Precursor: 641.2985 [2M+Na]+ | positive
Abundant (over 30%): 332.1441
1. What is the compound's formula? C17H21F2NO2
2. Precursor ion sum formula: C34H42F4N2NaO4+
3. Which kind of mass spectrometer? Bruker timsTOF Pro 2
4. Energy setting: 40 eV
5. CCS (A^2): 249.2
